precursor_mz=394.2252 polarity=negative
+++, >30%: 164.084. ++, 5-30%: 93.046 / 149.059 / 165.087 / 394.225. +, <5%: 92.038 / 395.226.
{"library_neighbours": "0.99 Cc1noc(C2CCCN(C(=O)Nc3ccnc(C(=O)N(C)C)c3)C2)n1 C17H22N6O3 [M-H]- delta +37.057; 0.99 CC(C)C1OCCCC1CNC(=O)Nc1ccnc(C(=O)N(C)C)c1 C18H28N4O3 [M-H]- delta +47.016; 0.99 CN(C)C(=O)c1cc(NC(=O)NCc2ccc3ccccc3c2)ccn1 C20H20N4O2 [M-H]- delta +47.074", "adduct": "[M-H]-", "candidate_formulas": "C14H31ClFN9O (+0.2 ppm), C22H29N5O2 (+0.9 ppm), C18H34FNO7 (+1.4 ppm), C22H34FNO2S (+7.7 ppm), C17H27F2N9 (-8.3 ppm); 36 CHNOPSFCl formulas within 10 ppm", "formula": "C22H29N5O2", "groups": "amide; tertiary amine; urea; benzene ring; pyridine; piperidine", "name": "4-({[(1-benzylpiperidin-3-yl)methyl]carbamoyl}amino)-N,N-dimethylpyridine-2-carboxamide", "smiles": "CN(C)C(=O)c1cc(NC(=O)NCC2CCCN(Cc3ccccc3)C2)ccn1", "instrument": "Bruker timsTOF Pro 2", "collision_energy": "stepped 20/40/60 eV", "ccs": "207.3"}
